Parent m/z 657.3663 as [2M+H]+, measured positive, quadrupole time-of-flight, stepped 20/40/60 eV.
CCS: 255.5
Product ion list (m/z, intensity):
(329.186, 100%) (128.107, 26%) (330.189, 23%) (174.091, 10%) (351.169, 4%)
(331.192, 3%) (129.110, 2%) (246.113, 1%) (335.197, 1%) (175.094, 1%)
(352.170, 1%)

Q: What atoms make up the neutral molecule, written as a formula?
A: C19H24N2O3
Q: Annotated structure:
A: O=C1CCCN1c1ccc(CC(=O)N2CCOC3CCCC32)cc1
Q: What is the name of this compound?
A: 1-[4-(2-{octahydrocyclopenta[b][1,4]oxazin-4-yl}-2-oxoethyl)phenyl]pyrrolidin-2-one
